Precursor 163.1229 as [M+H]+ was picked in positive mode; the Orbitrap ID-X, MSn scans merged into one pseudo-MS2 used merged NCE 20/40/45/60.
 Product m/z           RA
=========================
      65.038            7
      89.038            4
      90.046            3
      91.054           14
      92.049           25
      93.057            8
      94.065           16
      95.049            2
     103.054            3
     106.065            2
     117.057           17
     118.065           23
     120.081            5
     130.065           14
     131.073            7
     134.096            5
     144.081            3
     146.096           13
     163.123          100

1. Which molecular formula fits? C10H14N2
2. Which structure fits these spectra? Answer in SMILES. c1ccncc1C1CCCCN1
3. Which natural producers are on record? Nicotiana glauca, Anabasis aphylla, Nicotiana tabacum, Duboisia myoporoides and others
